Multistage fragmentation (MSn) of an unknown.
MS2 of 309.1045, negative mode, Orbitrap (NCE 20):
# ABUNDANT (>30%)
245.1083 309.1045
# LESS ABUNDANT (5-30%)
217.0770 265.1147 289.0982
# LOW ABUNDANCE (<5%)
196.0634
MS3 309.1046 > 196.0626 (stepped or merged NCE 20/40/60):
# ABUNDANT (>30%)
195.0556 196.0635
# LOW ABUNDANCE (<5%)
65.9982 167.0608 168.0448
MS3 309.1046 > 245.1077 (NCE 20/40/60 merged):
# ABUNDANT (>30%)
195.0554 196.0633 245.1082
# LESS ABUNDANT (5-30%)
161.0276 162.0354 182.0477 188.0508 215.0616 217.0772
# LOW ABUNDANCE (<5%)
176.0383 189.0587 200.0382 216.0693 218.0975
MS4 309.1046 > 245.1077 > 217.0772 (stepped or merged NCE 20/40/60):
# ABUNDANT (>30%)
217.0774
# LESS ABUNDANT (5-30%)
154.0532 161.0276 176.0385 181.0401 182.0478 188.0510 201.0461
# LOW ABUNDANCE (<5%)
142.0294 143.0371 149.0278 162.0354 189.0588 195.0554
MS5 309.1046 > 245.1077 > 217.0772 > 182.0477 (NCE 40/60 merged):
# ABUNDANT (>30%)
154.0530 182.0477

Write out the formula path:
C15H15F2N2O3- -(CHFO2)-> C14H14FN2O- -(C2H4)-> C12H10FN2O- -(CH4F)-> C11H6N2O-
1. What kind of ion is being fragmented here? [M-H]-
2. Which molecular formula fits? C15H16F2N2O3
3. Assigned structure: CCCNc1c(F)cc2c(=O)c(C(=O)O)cn(CC)c2c1F
